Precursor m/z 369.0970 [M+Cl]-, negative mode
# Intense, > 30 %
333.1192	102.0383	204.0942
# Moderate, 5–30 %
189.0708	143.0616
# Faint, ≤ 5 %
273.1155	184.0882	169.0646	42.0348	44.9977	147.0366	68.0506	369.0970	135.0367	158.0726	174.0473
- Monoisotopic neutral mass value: 334.1264
- What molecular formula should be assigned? C16H19FN4OS
- What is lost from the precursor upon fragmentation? ClH (hydrogen chloride) to 333.1192
- What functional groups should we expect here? urea, thioether, benzene ring, pyrazole, aryl fluoride
- Best-matching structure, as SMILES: Cc1cc(C)n(-c2ccc(NC(=O)N3CCSCC3)cc2F)n1
- Which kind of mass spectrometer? Orbitrap ID-X, MSn scans merged into one pseudo-MS2
- Collision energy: stepped or merged NCE 15/20/40/60
